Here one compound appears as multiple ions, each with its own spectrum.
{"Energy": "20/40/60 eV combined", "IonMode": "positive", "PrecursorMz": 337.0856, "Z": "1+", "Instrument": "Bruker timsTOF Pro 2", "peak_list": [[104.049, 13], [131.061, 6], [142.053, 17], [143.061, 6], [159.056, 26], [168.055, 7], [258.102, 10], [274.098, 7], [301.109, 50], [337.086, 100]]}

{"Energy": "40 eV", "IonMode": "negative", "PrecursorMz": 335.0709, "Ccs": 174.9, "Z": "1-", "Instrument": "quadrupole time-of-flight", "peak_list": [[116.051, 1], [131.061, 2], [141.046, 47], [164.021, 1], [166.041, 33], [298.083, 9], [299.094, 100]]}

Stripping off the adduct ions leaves 336.0783 from 337.0856 as [M+H]+, 336.0782 from 335.0709 as [M-H]-.
Question: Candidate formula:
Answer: C18H13ClN4O
Question: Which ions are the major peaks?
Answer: from the [M-H]- precursor, 299.094 C18H11N4O-, 141.046 C9H5N2-
Question: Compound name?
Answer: 2-(1-chloro-2-{pyrazolo[1,5-a]pyridin-3-yl}ethenyl)-8-methyl-3,4-dihydroquinazolin-4-one
Question: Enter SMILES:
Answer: Cc1cccc2c(=O)[nH]c(C(Cl)=Cc3cnn4ccccc34)nc12
